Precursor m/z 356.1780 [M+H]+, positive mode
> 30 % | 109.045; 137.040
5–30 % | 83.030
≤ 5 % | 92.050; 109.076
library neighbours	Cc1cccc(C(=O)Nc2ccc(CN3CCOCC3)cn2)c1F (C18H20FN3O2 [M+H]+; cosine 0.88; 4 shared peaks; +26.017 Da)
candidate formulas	C20H22FN3O2 (+3.1 ppm), C13H19F2N9O (+7.5 ppm), C15H31ClNO4P (+7.9 ppm); 46 CHNOPSFCl formulas within 10 ppm
formula	C20H22FN3O2
rdbe	11
smiles	Fc1ccc(C(=O)N2CCCC(C(=O)Nc3ccc(C)cn3)C2)c(C)c1
instrument	Bruker timsTOF Pro 2
collision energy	60 eV
